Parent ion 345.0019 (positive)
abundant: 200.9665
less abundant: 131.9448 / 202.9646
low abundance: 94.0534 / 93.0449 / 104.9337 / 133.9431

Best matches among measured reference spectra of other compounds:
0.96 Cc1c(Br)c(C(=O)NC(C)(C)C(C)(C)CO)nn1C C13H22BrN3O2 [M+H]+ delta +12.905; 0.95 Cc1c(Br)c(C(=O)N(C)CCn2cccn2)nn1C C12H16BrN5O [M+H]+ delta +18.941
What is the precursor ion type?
[M+H]+
Neutral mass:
343.9943
So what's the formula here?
C11H13BrN4O2S
Peak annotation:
200.9665 C6H6BrN2O+; 94.0534 C5H6N2+; 93.0449 C5H5N2+
Predicted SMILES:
COCc1csc(NC(=O)c2nn(C)c(C)c2Br)n1
Which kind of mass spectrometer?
Bruker timsTOF Pro 2
Energy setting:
60 eV
CCS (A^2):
169.2
